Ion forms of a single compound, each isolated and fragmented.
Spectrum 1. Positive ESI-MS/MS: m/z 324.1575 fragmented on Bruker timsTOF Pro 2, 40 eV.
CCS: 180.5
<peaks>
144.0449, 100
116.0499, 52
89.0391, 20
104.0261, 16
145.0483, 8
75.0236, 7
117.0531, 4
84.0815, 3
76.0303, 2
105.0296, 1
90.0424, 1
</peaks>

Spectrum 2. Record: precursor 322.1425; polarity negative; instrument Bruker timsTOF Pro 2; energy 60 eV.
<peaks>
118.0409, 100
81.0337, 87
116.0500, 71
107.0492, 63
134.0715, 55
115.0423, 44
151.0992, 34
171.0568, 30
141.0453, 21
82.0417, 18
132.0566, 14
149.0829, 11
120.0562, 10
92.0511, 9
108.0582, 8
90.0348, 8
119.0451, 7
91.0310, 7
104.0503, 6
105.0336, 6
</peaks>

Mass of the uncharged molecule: 323.1502 from 324.1575 as [M+H]+, 323.1498 from 322.1425 as [M-H]-.
{"formula": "C16H17N7O", "fragments": "from the [M+H]+ precursor, 144.0449 C9H6NO+, 116.0499 C8H6N+, 104.0261 C5H2N3+, 89.0391 C7H5+, 75.0236 C6H3+", "smiles": "O=C(c1ccc(-n2ccnn2)cc1)N1CCCCC1c1nnc[nH]1"}
